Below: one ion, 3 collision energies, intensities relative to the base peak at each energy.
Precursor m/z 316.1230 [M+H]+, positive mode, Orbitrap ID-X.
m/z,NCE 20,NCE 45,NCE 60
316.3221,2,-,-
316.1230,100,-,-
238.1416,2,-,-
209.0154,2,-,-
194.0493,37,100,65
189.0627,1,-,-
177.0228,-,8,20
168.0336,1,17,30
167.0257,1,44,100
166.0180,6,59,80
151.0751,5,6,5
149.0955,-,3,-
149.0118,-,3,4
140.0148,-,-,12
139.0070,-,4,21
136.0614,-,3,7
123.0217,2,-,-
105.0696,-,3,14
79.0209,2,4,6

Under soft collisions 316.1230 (C15H18N5OS+) leads; under hard collisions 167.0257 (C5H5N5S+) leads.
Question: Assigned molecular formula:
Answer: C15H17N5OS
Question: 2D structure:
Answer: Cc1ccc(OCCSc2nc3ncnc(N)c3[nH]2)cc1C
